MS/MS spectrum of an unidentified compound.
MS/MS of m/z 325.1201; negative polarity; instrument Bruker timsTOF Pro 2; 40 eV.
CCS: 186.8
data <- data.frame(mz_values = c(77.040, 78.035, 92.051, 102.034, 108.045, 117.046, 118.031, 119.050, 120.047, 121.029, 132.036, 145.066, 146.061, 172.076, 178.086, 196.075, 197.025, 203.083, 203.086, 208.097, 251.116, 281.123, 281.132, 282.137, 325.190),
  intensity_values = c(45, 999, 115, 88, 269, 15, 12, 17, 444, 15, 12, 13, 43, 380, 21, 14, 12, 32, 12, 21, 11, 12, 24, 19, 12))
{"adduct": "[M-H]-", "formula": "C18H18N2O4", "rdbe": "11", "smiles": "C1CCOC(c2ccncc2)C1NC(=O)c1cccc(C(=O)O)c1"}
